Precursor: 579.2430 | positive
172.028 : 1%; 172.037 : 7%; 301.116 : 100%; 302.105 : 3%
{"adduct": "[2M+Na]+", "formula": "C14H18N2O4", "precursor_ion": "C28H36N4NaO8+", "fragments": "301.116 C14H18N2NaO4+, 172.037 C8H7NNaO2+", "groups": "carboxylic acid; amide; pyridine; pyrrolidine", "smiles": "Cc1ccn(CC(=O)N2CC(C)C(C(=O)O)C2)c(=O)c1", "instrument": "Bruker timsTOF Pro 2", "collision_energy": "stepped 20/40/60 eV", "ccs": "224.4"}
